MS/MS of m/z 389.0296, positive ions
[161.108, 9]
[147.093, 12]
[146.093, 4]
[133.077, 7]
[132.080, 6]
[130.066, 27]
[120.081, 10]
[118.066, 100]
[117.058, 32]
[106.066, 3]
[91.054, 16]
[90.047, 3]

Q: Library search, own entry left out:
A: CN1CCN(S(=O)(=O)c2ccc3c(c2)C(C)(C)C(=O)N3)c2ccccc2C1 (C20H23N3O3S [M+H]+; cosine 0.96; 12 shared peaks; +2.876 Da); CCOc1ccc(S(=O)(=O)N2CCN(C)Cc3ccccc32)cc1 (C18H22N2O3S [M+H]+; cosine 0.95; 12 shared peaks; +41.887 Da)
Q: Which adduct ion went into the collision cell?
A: [M+H]+
Q: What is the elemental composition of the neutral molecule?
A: C16H15Cl2FN2O2S
Q: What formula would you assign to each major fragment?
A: 132.080 C9H10N+; 120.081 C8H10N+; 91.054 C7H7+
Q: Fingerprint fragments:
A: 91.054 = benzyl/tropylium
Q: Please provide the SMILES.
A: c1(Cl)c(S(=O)(=O)N2CCN(C)Cc3ccccc32)ccc(Cl)c1F
Q: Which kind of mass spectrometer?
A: Bruker timsTOF Pro 2
Q: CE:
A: 60 eV
Q: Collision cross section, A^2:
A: 177.1
